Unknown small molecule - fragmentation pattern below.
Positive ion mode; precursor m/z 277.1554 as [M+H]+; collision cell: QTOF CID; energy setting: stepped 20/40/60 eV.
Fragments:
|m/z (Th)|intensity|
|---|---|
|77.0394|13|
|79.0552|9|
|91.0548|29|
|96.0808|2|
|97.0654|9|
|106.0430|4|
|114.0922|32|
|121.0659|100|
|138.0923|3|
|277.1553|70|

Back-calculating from [M+H]+, 277.1554 - 1.0073 yields a neutral mass of 276.1481 Da.
Only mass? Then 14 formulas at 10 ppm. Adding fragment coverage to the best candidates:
C8H20N8OS +0.2 ppm, 100%
C15H20N2O3 +2.6 ppm, 100%
C9H21N6O2P +6.4 ppm, 100%
C8H17FN8O2 +8.2 ppm, 100%
Coverage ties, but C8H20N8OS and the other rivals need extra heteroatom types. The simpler C15H20N2O3 is right (+2.6 ppm; RDBE 7).
Annotated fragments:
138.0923 C8H12NO+, loss of C7H9NO2
121.0659 C8H9O+, loss of C7H12N2O2
114.0922 C6H12NO+, loss of C9H9NO2
106.0430 C7H6O+, loss of C8H15N2O2
97.0654 C6H9O+, loss of C9H12N2O2
91.0548 C7H7+, loss of C8H14N2O3; benzyl/tropylium
79.0552 C6H7+, loss of C9H14N2O3
77.0394 C6H5+, loss of C9H16N2O3; phenyl
Interpreted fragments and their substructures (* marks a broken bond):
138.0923 *NCc1cccc(OC)c1
121.0659 *Cc1cccc(OC)c1
114.0922 *NC1CC2CCC1O2
106.0430 *c1cccc(OC)c1
Compound: 1-[(3-methoxyphenyl)methyl]-3-{7-oxabicyclo[2.2.1]heptan-2-yl}urea. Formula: C15H20N2O3. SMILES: COc1cccc(CNC(=O)NC2CC3CCC2O3)c1.
